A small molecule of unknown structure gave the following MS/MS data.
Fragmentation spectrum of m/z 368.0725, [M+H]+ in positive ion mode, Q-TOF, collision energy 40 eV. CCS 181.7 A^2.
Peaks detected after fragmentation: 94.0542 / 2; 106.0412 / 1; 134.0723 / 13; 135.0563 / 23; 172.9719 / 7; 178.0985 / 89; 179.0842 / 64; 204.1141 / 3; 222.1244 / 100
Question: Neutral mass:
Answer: 367.0644
Question: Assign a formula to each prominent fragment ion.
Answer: 222.1244 C11H16N3O2+, 204.1141 C11H14N3O+, 178.0985 C9H12N3O+, 172.9719 C5H6BrN2+, 135.0563 C7H7N2O+, 134.0723 C7H8N3+
Question: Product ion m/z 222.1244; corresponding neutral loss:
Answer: C3H3BrN2
Question: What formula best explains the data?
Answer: C14H18BrN5O2
Question: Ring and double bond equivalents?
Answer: 8
Question: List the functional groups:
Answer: amide, pyrazole, aryl bromide
Question: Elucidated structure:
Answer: CC1Cc2c(C(=O)NCCn3cc(Br)cn3)n[nH]c2C(C)O1
